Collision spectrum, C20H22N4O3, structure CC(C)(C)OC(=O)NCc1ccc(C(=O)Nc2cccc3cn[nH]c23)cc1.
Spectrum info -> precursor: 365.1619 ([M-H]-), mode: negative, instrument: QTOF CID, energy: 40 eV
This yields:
Big peaks [above 30% of base peak]: 265.110 [C15H13N4O-]; 158.036 [C8H4N3O-]
Mid-size peaks [5-30%]: 236.083 [C14H10N3O-]; 132.057 [C7H6N3-]
Small peaks [below 5%]: 291.089 [C16H11N4O2-]; 157.028; 247.098 [C15H11N4-]; 249.091; 131.049
